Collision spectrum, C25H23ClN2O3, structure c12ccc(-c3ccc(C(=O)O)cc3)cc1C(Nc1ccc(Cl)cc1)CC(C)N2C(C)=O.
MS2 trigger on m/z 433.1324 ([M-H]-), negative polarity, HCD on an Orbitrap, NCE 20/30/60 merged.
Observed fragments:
(126.0112 472), (347.1305 154), (389.1411 654), (433.1306 1000)
